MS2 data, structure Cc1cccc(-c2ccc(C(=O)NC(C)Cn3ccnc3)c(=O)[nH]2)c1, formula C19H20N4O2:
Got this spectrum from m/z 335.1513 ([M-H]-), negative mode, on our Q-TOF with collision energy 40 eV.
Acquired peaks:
# Big peaks (over 30%)
184.077 [C12H10NO-], 67.031 [C3H3N2-]
# Mid-size peaks (5 to 30%)
335.154 [C19H19N4O2-], 267.114 [C16H15N2O2-], 237.103 [C15H13N2O-], 209.072 [C13H9N2O-]
# Small peaks (up to 5%)
227.083 [C13H11N2O2-], 197.084 [C11H9N4-]
Collision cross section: 191.2
